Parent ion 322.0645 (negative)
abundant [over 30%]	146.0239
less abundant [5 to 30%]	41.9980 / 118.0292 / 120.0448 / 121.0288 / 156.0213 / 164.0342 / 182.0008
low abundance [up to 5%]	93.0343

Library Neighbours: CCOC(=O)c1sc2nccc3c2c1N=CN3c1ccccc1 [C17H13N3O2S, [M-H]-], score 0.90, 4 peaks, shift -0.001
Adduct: [M-H]-
Neutral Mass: 323.0724
Candidate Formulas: C16H15ClFNO3 (-2.1 ppm), C17H10FN3O3 (+3.6 ppm), C15H7F2N7 (-4.1 ppm), C15H12F3N3S (+4.3 ppm), C8H20F2N3O2PS2 (+4.7 ppm); 39 CHNOPSFCl formulas within 5 ppm
Formula: C16H15ClFNO3
Name: 4-FLUOROPHENETHYL 4-CHLORO-3-HYDROXYBENZYLCARBAMATE
Smiles: O=C(NCc1ccc(Cl)c(O)c1)OCCc1ccc(F)cc1
Instrument: Orbitrap ID-X
Collision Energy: NCE 60%
